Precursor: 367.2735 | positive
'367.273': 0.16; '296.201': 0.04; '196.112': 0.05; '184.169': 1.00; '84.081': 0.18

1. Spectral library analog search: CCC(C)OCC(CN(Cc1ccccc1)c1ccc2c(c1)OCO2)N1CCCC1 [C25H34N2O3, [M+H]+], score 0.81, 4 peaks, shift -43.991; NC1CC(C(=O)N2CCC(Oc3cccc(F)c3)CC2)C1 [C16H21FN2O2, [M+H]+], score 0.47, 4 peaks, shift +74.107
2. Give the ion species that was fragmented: [M+H]+
3. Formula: C24H34N2O
4. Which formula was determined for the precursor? C24H35N2O+
5. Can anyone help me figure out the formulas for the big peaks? 296.201 C20H26NO+; 196.112 C14H14N+; 184.169 C11H22NO+; 84.081 C5H10N+
6. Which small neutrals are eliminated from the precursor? C4H9N (pyrrolidine) to 296.201
7. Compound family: Phenylmethylamines
8. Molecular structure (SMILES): CC(C)COCC(CN(Cc1ccccc1)c1ccccc1)N1CCCC1
9. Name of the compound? bepridil
10. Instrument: Orbitrap ID-X
11. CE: 20% (normalized)
